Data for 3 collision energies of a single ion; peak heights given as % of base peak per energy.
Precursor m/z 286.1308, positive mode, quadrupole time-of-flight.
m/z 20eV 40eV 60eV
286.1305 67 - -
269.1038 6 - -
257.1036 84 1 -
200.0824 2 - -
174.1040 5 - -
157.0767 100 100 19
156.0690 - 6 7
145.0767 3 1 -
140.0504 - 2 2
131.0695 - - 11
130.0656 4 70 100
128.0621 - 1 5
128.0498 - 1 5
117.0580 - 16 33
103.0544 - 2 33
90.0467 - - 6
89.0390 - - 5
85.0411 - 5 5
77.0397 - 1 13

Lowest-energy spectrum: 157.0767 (C10H9N2+) on top. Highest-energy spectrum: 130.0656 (C9H8N+) on top.
Adduct: [M+H]+
Formula: C14H15N5O2
Smiles: C1(C(=O)NCc2ccccc2-n2cccn2)CNC(=O)N1
